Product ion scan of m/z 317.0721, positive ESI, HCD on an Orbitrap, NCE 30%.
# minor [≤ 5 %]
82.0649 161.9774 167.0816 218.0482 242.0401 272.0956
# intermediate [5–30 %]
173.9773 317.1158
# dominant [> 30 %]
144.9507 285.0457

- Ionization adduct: [M+H]+
- State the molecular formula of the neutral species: C13H17ClN2O3S
- Groups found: amide; methoxy; carbamate; piperidine; thiophene; aryl chloride
- Structure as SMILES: COC(=O)N1CCC(CNC(=O)c2ccc(Cl)s2)CC1
